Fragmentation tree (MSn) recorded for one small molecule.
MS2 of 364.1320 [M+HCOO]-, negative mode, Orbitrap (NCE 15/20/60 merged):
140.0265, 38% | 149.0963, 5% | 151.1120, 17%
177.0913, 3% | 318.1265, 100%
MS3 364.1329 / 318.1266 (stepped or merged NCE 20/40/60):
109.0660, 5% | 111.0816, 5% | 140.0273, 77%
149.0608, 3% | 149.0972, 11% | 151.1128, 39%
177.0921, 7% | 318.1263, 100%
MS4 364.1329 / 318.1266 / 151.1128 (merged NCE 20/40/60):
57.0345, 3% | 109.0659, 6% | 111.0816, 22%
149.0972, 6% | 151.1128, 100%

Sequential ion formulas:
C19H23ClNO4-, minus CH2O2 gives C18H21ClNO2-, minus C8H6ClNO gives C10H15O-
{"formula": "C18H22ClNO2", "smiles": "Cc1ccc(NC(=O)C23CCC(C)(C(=O)C2)C3(C)C)cc1Cl"}
